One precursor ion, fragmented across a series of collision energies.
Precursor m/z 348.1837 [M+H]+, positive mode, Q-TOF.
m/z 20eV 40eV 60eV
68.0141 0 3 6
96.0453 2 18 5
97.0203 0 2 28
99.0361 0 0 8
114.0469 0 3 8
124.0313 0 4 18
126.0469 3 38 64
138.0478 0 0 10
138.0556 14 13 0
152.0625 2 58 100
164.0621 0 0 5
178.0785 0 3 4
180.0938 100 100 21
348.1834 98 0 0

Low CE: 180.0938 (C9H11FN3+) most intense. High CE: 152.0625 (C7H7FN3+) most intense.
Fragments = 180.0938 C9H11FN3+; 152.0625 C7H7FN3+; 138.0556 C7H8NO2+; 138.0478 C6H5FN3+; 126.0469 C5H5FN3+; 124.0313 C5H3FN3+; 97.0203 C4H2FN2+
Formula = C17H22FN5O2
Smiles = n1cc(F)cnc1N1CCCC(N(C)C(=O)c2c(CC)noc2C)C1
Name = 3-ethyl-N-[1-(5-fluoropyrimidin-2-yl)piperidin-3-yl]-N,5-dimethyl-1,2-oxazole-4-carboxamide
